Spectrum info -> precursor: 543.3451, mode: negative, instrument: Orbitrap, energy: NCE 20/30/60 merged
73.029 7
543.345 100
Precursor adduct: [M+Cl]-. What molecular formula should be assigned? C30H52O6. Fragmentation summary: 73.029 C3H5O2-. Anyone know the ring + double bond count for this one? 5. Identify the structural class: Triterpenoids. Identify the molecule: Fasciculol C. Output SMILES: CC(C)(O)C(O)CCC(CO)C1CCC2(C)C3=C(CC(O)C12C)C1(C)CC(O)C(O)C(C)(C)C1CC3.
